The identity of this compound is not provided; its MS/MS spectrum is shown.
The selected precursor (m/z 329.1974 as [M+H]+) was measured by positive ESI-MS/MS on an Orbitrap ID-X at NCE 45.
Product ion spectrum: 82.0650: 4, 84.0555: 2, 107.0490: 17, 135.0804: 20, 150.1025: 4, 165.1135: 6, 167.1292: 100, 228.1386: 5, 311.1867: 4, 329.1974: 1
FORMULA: C18H24N4O2
SMILES: CCOc1ccc(CC(=O)N2CCC(c3nncn3C)CC2)cc1
NAME: 2-(4-ETHOXYPHENYL)-1-[4-(4-METHYL-4H-1,2,4-TRIAZOL-3-YL)PIPERIDIN-1-YL]ETHAN-1-ONE
